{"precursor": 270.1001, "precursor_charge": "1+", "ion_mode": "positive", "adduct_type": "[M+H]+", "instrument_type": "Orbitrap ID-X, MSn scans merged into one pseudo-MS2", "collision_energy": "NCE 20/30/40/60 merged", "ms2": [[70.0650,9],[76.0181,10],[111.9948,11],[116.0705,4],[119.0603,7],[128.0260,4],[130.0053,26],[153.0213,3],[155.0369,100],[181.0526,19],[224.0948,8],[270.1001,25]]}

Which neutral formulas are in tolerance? C12H16ClN3O2 (-1.0 ppm), C9H19NO6S (-1.8 ppm), C7H13F2N5O4 (-2.7 ppm); 9 CHNOPSFCl formulas within 5 ppm. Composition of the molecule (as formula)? C12H16ClN3O2. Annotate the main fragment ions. 181.0526 C9H10ClN2+, 155.0369 C7H8ClN2+, 111.9948 C5H3ClN+, 76.0181 C5H2N+, 70.0650 C4H8N+. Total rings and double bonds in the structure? 6. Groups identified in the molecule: carboxylic acid, tertiary amine, pyridine, piperazine, aryl chloride. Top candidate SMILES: CC(C(=O)O)N1CCN(c2ccc(Cl)cn2)CC1.
